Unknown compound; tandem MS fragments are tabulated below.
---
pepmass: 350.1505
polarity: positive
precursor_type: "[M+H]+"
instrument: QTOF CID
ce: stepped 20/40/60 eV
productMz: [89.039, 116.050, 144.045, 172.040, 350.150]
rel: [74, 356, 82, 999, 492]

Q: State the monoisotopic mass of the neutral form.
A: 349.1426
Q: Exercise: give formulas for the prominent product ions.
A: 172.040 C10H6NO2+, 144.045 C9H6NO+, 116.050 C8H6N+
Q: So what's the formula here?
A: C20H19N3O3
Q: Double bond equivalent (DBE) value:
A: 13
Q: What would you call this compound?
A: 8-{3-[(pyridin-4-yl)methoxy]pyrrolidine-1-carbonyl}quinolin-2-ol
Q: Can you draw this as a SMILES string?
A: O=C(c1cccc2ccc(O)nc12)N1CCC(OCc2ccncc2)C1
